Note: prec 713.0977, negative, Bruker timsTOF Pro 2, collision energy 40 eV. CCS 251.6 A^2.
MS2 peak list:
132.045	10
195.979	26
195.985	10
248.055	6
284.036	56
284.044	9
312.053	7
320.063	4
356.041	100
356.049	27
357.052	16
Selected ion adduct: [2M-H]-. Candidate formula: C17H12ClN3O4. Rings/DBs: 13. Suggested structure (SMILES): Cn1nc(C(=O)Nc2cc(C(=O)O)ccc2Cl)c2ccccc2c1=O.
